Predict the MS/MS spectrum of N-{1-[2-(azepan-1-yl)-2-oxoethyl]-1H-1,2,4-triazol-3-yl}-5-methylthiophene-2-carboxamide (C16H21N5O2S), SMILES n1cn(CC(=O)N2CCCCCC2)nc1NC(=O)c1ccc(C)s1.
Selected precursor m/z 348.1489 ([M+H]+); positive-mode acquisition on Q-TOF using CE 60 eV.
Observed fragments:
BIG PEAKS (>30%): 98.097, 125.006 | MID-SIZE PEAKS (5-30%): 81.070, 97.011, 99.027, 112.113, 123.014, 151.033, 330.139 | SMALL PEAKS (<5%): 79.054, 122.006, 124.022, 191.039, 203.039, 231.034
Ion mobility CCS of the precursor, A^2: 188.6
